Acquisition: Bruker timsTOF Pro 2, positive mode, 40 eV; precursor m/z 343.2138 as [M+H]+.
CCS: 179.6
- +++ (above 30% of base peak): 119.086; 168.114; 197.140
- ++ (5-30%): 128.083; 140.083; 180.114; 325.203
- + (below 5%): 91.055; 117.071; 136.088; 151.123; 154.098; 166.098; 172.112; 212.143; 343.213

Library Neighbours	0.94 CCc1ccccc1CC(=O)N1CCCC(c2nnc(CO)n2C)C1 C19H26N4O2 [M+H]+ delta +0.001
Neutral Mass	342.2056
Formula	C19H26N4O2
Smiles	Cc1ccc(C)c(CC(=O)N2CCCC(c3nnc(CO)n3C)C2)c1
